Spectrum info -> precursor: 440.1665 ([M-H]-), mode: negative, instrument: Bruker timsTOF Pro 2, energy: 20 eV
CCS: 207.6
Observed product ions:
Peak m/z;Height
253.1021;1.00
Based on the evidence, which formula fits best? C23H27N3O4S. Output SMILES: Cc1cccc(S(=O)(=O)NC2CCN(C3CC(=O)N(Cc4ccccc4)C3=O)CC2)c1.
